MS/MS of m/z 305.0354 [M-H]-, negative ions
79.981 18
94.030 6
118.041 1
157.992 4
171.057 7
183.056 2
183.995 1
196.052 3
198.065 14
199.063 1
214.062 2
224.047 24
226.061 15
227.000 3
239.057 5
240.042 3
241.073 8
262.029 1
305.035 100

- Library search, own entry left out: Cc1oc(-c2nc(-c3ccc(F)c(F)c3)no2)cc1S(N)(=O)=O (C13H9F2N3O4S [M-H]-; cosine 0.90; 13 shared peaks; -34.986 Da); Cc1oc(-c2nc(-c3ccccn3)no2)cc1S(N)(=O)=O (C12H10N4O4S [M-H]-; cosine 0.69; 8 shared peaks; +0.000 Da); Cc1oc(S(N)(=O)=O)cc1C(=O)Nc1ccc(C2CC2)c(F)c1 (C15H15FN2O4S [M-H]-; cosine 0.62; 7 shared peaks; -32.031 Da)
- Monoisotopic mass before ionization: 306.0423
- Formula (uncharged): C12H10N4O4S
- Structure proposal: Cc1oc(-c2nc(-c3ccncc3)no2)cc1S(N)(=O)=O
- Which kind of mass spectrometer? Bruker timsTOF Pro 2
- CE: 20 eV
- Collision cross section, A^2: 173.4
